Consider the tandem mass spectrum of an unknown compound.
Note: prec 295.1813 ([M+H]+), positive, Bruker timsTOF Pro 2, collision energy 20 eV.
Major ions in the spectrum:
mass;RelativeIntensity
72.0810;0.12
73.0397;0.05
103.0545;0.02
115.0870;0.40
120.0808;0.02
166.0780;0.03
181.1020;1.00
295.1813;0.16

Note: [M+H]+ assumed; M = 295.1813 - 1.0073 = 294.1740 Da.
Formula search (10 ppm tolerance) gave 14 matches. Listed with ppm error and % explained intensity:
C16H23FN2O2 -1.1 ppm, 37%
C19H22N2O +2.8 ppm, 100%
C9H20F2N8O +4.1 ppm, 96%
C12H19FN8 +8.0 ppm, 73%
Assigned: C19H22N2O; ppm error +2.8; rings + double bonds 10.
Main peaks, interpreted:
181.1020 C14H13+, loss of C5H10N2O
115.0870 C5H11N2O+, loss of C14H12
73.0397 C2H5N2O+, loss of C17H18
72.0810 C4H10N+, loss of C15H13NO
The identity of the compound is O=C(NCC1CC1)NC(Cc1ccccc1)c1ccccc1, formula C19H22N2O.
